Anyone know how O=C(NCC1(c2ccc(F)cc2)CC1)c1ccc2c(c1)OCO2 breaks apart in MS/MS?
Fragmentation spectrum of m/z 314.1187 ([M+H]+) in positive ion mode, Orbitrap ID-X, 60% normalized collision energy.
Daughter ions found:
65.0382 (14, C5H5+), 109.0281 (5, C6H5O2+), 109.0444 (10, C7H6F+), 121.0280 (11, C7H5O2+), 121.0443 (6, C8H6F+), 139.0386 (7), 149.0230 (100, C8H5O3+), 149.0759 (2, C10H10F+)
